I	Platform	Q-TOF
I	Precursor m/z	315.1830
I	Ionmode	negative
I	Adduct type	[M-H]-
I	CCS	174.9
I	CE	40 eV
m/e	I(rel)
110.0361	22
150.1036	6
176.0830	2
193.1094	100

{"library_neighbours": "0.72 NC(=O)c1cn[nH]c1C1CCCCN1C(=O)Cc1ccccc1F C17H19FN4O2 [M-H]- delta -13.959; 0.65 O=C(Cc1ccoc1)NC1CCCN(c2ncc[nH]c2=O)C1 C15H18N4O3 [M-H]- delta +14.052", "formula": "C17H24N4O2", "fragments": "193.1094 C9H13N4O-; 150.1036 C8H12N3-; 110.0361 C4H4N3O-", "groups": "amide; piperidine; pyrazole", "smiles": "NC(=O)c1cn[nH]c1C1CCCCN1C(=O)CC1=CCCCC1"}
